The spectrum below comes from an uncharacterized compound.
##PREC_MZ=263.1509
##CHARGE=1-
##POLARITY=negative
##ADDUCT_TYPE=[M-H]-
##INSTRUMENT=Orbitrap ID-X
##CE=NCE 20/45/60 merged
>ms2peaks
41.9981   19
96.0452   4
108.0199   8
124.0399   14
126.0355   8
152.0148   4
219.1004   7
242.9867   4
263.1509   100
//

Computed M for [M-H]-: 263.1509 + 1.0073 = 264.1582
Even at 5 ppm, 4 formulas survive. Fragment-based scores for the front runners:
C8H21ClN8 +1.5 ppm, 30%
C13H20N4O2 -1.7 ppm, 76%
C12H24O6 +3.4 ppm, 0%
C8H21ClN8 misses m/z 41.9981; C13H20N4O2 gets it as CNO-.
Fragment-based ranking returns C13H20N4O2; error = -1.7 ppm, RDBE = 6.
Reading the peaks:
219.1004 C11H13N3O2-, loss of C2H6N
124.0399 C6H6NO2-, loss of C7H13N3
108.0199 C4H2N3O-, loss of C9H17NO
96.0452 C5H6NO-, loss of C8H13N3O
41.9981 CNO-, loss of C12H19N3O; cyanate
With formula C13H20N4O2, the structure that explains the spectrum is CC(C)Cn1cc(NC(=O)C2CCNC(=O)C2)cn1.
